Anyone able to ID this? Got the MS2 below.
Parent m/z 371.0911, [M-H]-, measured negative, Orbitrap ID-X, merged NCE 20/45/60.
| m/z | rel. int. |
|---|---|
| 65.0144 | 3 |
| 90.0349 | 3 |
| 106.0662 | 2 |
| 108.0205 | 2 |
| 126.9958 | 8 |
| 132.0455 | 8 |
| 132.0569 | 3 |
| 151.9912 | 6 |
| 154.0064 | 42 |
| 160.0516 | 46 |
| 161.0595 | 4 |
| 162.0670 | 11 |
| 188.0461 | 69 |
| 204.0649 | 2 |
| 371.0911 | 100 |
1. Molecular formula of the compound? C18H17ClN4O3
2. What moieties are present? amide; benzene ring; pyrazole; pyrimidine; aryl chloride
3. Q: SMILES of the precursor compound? [nH]1ccc2nc(C)c(CC(=O)NC3CCOc4c(Cl)cccc43)c(=O)n12
